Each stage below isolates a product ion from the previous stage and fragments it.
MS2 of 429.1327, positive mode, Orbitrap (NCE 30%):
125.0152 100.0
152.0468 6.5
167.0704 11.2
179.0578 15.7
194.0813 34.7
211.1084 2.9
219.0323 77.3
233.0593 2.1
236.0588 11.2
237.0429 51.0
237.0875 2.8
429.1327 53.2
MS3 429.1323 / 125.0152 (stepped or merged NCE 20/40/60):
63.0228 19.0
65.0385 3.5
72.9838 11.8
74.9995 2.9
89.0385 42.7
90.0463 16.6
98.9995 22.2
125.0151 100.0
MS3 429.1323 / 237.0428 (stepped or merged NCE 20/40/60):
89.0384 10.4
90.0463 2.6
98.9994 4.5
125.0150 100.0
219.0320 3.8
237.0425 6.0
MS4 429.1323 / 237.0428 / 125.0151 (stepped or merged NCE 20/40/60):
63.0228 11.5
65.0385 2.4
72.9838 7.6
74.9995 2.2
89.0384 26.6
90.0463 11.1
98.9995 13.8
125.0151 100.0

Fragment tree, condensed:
C21H22ClN4O4+, minus C14H16N4O4 gives C7H6Cl+
Question: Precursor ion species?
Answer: [M+H]+
Question: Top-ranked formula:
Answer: C21H21ClN4O4
Question: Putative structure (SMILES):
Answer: COc1ccc(C=NNC(=O)c2ccn(Cc3ccc(Cl)cc3)n2)c(OC)c1OC
